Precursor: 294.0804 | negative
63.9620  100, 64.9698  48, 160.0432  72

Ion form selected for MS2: [M-H]-
Formula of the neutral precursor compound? C14H17NO4S
Major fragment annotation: 160.0432 C6H10NO2S-; 64.9698 HO2S-; 63.9620 O2S-
Propose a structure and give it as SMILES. Cc1ccc(S(=O)(=O)N2CC3CCC2C3)cc1C(=O)O
MS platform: Orbitrap ID-X
Which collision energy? NCE 60%
